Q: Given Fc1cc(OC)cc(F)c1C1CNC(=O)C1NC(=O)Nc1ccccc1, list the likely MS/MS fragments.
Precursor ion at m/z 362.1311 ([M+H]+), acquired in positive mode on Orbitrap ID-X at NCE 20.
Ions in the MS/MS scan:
-----
[243.0942, 1000]
[186.0727, 701]
-----
